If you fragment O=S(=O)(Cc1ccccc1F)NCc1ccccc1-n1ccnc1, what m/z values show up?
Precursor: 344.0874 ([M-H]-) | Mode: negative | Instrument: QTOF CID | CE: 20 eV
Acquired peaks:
mz_values = [276.114,344.087,116.050,167.005,143.061,173.008,109.045,235.041,63.961];
intensity_values = [1.00,0.65,0.13,0.11,0.11,0.07,0.04,0.04,0.02];
CCS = 184.0
